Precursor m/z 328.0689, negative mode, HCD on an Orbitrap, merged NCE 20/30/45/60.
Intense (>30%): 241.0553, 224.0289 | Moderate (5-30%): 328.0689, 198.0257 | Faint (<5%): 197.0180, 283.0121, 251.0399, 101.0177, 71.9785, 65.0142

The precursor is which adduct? [M-H]-
Give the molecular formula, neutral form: C15H15N5S2
What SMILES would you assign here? CCNC(=S)NNc1ncnc2scc(-c3ccccc3)c12
